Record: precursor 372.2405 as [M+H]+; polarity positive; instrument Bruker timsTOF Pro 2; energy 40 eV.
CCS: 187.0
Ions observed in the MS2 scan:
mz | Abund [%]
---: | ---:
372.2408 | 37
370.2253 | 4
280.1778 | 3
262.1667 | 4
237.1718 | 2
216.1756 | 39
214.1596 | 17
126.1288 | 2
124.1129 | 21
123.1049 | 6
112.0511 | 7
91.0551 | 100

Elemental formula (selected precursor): C20H30N5O2+. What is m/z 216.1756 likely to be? C15H22N+. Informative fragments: 91.0551 = benzyl/tropylium. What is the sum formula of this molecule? C20H29N5O2. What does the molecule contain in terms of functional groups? amide; tertiary amine; benzene ring; piperidine. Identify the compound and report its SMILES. CCC1(CNC(=O)Cn2ncn(C)c2=O)CCN(Cc2ccccc2)CC1.
